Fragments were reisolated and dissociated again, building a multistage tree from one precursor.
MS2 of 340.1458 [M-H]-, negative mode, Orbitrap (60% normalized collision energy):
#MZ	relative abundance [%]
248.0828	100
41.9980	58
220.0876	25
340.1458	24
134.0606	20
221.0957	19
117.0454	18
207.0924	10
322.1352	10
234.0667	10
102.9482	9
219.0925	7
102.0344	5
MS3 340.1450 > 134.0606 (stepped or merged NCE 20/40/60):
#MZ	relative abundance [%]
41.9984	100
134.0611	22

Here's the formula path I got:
C22H18N3O- -(C14H10N2)-> C8H8NO-
1. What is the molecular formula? C22H19N3O
2. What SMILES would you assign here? Cc1cccc(C(=O)Nc2c(-c3ccccc3)nc3cc(C)ccn23)c1
3. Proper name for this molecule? 3-methyl-N-{7-methyl-2-phenylimidazo[1,2-a]pyridin-3-yl}benzamide
